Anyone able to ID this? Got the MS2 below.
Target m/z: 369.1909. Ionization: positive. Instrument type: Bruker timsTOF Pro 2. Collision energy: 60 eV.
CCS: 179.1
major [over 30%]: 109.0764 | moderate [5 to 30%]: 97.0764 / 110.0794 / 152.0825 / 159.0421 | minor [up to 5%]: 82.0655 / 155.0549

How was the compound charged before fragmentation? [M+H]+
Neutral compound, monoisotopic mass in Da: 368.1824
What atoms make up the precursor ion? C18H24F3N4O+
Major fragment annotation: 159.0421 C8H6F3+; 109.0764 C6H9N2+; 97.0764 C5H9N2+
Which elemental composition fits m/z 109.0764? C6H9N2+
Single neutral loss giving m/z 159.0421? C10H18N4O
Formula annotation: C18H23F3N4O
Ring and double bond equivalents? 8
Substructure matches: urea; benzene ring; pyrazole; trifluoromethyl
Write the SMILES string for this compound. c1cc(C(NC(=O)NCc2cnn(C)c2C)C(C)C)ccc1C(F)(F)F
